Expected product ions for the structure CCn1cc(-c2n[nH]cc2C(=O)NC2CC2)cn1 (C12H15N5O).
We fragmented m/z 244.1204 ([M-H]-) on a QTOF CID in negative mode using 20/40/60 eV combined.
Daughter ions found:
161.0833 100 C8H9N4-
244.1207 56 C12H14N5O-
105.0328 18
106.0412 11 C5H4N3-
189.0779 8 C9H9N4O-
159.0317 8 C7H3N4O-
132.0447 7
131.0363 7 C6H3N4-
162.0669 3
120.0554 3 C6H6N3-
133.0285 2 C6H3N3O-
134.0729 2 C7H8N3-
CCS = 163.8
